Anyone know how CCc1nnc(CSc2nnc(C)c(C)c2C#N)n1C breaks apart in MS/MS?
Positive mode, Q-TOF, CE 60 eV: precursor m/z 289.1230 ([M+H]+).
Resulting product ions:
Intense: 70.0652, 124.0872. Moderate: 112.0874, 156.0593, 173.0828. Faint: 69.0449, 97.0636, 148.0867.
